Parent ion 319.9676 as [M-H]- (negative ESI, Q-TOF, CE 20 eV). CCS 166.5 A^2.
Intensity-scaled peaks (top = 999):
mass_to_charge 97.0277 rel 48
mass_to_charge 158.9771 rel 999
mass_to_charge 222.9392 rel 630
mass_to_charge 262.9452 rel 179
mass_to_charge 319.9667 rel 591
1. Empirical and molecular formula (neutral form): C10H9Cl2N3O3S
2. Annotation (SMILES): Cc1nc(NS(=O)(=O)Cc2ccc(Cl)cc2Cl)no1
